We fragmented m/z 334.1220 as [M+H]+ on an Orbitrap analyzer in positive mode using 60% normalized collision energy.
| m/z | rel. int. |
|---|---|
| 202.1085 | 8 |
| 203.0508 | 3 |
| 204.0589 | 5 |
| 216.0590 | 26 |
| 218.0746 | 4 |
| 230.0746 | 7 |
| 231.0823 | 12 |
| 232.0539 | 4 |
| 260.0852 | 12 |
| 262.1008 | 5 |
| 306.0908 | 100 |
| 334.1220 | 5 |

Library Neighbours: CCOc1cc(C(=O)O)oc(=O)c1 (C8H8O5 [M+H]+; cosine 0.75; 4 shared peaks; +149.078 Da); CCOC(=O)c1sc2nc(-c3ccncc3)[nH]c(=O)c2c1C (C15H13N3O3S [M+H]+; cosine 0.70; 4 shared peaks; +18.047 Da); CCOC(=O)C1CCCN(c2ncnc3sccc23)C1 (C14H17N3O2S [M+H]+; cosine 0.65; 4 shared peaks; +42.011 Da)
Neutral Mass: 333.1147
Candidate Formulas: C16H19N3O3S (0.0 ppm), C11H26Cl2N3O2P (+2.3 ppm), C13H17F2N3O5 (+3.3 ppm), C13H20FN3O4S (-3.4 ppm); 35 CHNOPSFCl formulas within 5 ppm
Formula: C16H19N3O3S
Fragments: 306.0908 C14H16N3O3S+, 262.1008 C13H16N3OS+, 260.0852 C13H14N3OS+, 232.0539 C11H10N3OS+, 230.0746 C12H12N3S+, 218.0746 C11H12N3S+, 216.0590 C11H10N3S+, 204.0589 C10H10N3S+
Name: ethyl 4-(4-morpholinyl)-6,7-dihydro-5H-cyclopenta[4,5]thieno[2,3-d]pyrimidine-5-carboxylate
Smiles: CCOC(=O)C1CCc2sc3ncnc(N4CCOCC4)c3c21
